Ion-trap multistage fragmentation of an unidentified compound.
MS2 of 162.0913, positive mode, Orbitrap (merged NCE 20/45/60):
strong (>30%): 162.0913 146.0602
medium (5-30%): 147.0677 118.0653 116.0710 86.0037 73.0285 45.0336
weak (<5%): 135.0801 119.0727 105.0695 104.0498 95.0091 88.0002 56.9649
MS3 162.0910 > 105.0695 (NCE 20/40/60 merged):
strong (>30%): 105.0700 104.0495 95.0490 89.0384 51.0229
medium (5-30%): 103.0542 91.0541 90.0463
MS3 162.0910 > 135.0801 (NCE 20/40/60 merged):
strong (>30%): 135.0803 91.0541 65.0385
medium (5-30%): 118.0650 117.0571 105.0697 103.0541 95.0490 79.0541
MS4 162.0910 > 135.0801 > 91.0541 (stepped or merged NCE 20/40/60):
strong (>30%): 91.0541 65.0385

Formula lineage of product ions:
C10H12NO+ -(C2H3NO)-> C8H9+
C10H12NO+ -(CHN)-> C9H11O+ -(C2H4O)-> C7H7+
Question: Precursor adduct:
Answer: [M+H-2H2O]+
Question: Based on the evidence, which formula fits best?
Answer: C10H15NO3
Question: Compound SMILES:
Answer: O=C(O)C1CC(=O)N(C2CCCC2)C1
